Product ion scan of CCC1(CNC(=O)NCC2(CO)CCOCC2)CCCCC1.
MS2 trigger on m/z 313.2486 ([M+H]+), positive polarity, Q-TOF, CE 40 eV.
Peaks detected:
m/z, intensidade, atribuição
67.055, 0.03, C5H7+
69.070, 0.05, C5H9+
71.050, 0.02, C4H7O+
77.039, 0.06, C6H5+
79.055, 0.06, C6H7+
81.070, 0.28, C6H9+
83.050, 0.02, C5H7O+
83.086, 0.10, C6H11+
85.066, 0.03, C5H9O+
91.055, 0.08, C7H7+
93.070, 0.18, C7H9+
99.081, 0.05, C6H11O+
101.061, 0.02, C5H9O2+
110.097, 0.11, C7H12N+
111.081, 0.22, C7H11O+
125.132, 0.03, C9H17+
128.107, 0.33, C7H14NO+
129.091, 1.00, C7H13O2+
146.118, 0.48, C7H16NO2+
295.239, 0.02, C17H31N2O2+
